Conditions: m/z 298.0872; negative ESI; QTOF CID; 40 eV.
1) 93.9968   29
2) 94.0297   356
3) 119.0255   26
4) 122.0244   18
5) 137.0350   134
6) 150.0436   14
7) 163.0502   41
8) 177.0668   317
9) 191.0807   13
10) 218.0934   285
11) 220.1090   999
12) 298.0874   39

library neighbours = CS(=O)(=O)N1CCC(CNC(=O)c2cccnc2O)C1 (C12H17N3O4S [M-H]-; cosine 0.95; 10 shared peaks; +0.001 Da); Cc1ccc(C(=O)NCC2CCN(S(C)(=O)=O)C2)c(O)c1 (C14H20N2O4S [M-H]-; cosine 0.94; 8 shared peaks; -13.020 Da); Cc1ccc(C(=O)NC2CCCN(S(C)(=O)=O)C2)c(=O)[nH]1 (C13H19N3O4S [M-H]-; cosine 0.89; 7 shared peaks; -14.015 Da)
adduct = [M-H]-
candidate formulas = C12H17N3O4S (+1.7 ppm), C12H18ClN5S (-8.9 ppm), C12H14FN3O5 (+9.1 ppm); 44 CHNOPSFCl formulas within 10 ppm
formula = C12H17N3O4S
fragments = 220.1090 C11H14N3O2-; 218.0934 C11H12N3O2-; 177.0668 C9H9N2O2-; 137.0350 C6H5N2O2-; 94.0297 C5H4NO-
smiles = CS(=O)(=O)N1CCC(CNC(=O)c2ncccc2O)C1
